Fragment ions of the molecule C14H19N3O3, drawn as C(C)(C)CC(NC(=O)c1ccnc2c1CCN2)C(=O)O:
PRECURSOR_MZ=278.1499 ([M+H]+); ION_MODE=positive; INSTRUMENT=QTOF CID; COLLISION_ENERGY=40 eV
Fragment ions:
147.056 100 C8H7N2O+
119.061 32 C7H7N2+
232.145 9 C13H18N3O+
92.050 7 C6H6N+
164.082 6 C8H10N3O+
104.050 3 C7H6N+
234.160 3 C13H20N3O+
129.046 2 C8H5N2+
Ion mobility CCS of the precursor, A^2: 172.1
